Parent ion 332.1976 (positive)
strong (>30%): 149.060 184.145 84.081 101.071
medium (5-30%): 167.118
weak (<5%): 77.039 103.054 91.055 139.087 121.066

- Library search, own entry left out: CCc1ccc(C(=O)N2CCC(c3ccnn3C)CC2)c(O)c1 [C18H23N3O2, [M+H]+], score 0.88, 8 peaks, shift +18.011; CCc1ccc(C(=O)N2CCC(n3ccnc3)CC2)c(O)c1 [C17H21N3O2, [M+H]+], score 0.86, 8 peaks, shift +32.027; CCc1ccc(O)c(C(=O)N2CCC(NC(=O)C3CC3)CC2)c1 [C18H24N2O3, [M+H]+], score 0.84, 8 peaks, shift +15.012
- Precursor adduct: [M+H]+
- Formulas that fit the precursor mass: C18H25N3O3 (+2.2 ppm), C13H26ClN7O (+4.8 ppm), C16H22FN7 (-5.3 ppm), C18H25F4N (-6.0 ppm), C13H23F2N7O (-8.7 ppm); 24 CHNOPSFCl formulas within 10 ppm
- Provide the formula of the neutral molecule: C18H25N3O3
- Structure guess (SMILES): C1(=O)NCCCN1C1CCN(C(=O)c2cc(CC)ccc2O)CC1
- Annotated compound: 1-[1-(5-ethyl-2-hydroxybenzoyl)piperidin-4-yl]-1,3-diazinan-2-one
- Instrument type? Bruker timsTOF Pro 2
- Collision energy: 40 eV
- CCS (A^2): 178.7
